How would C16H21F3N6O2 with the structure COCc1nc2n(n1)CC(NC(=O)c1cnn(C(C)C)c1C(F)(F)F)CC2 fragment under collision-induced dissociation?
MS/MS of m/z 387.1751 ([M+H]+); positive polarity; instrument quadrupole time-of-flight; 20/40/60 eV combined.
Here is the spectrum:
134.0719 100
163.0120 24 C5H2F3N2O+
205.0589 9 C8H8F3N2O+
218.1292 2
355.1497 23 C15H18F3N6O+
387.1762 46 C16H22F3N6O2+
